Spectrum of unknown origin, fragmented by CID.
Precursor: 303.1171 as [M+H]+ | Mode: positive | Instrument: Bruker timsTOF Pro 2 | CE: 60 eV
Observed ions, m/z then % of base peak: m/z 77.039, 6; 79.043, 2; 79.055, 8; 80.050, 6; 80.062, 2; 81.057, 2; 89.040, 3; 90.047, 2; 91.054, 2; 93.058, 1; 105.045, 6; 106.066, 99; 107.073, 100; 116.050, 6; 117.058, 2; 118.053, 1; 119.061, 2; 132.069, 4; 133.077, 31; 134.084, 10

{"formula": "C16H18N2O2S", "name": "N-(2,3-dihydro-1H-indol-5-yl)-2,5-dimethylbenzene-1-sulfonamide", "smiles": "Cc1ccc(C)c(S(=O)(=O)Nc2ccc3c(c2)CCN3)c1"}
